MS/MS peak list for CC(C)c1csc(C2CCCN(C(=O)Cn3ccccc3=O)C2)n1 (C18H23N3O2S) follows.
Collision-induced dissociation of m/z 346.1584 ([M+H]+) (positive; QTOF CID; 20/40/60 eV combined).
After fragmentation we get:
211.1271	100
136.0398	85
108.0449	48
80.0502	38
182.1003	19
154.0690	8
346.1592	6
78.0346	5
142.0690	4
140.0533	3
168.0844	3
141.0612	2
CCS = 173.9
